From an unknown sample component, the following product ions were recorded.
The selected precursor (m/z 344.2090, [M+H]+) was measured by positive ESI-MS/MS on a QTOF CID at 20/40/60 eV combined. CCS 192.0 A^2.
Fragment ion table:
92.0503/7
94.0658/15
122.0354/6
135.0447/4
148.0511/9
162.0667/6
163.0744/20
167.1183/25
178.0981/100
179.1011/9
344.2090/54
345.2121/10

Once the [M+H]+ adduct is accounted for, M = 344.2090 - 1.0073 = 343.2017 Da.
Of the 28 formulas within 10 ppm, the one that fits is C18H25N5O2 (+2.6 ppm, RDBE 9).
Peak-by-peak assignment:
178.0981 C9H12N3O+, loss of C9H14N2O
167.1183 C9H15N2O+, loss of C9H11N3O
162.0667 C8H8N3O+, loss of C10H18N2O
148.0511 C7H6N3O+, loss of C11H20N2O
122.0354 C5H4N3O+, loss of C13H22N2O
94.0658 C6H8N+, loss of C12H18N4O2
92.0503 C6H6N+, loss of C12H20N4O2
Annotated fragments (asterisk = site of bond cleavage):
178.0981 *C(=O)Nc1cnc(C(C)(C)C)nc1
167.1183 *N(CCOC)Cc1cccnc1
148.0511 *NC(=O)N(*)Cc1cccnc1
122.0354 *C(=O)Nc1cnc(*)nc1
Record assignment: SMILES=COCCN(Cc1cccnc1)C(=O)Nc1cnc(C(C)(C)C)nc1; formula=C18H25N5O2
